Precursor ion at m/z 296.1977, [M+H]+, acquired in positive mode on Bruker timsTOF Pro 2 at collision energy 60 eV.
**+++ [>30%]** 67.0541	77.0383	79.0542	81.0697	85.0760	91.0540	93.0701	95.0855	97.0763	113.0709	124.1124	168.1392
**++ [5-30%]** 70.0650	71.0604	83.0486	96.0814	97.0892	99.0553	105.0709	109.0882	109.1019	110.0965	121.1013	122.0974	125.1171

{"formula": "C15H25N3O3", "fragments": "168.1392 C10H18NO+, 124.1124 C8H14N+, 95.0855 C7H11+", "smiles": "N1(C(=O)CN2CCC3(CCOCC3)C2C)CCNC(=O)C1"}
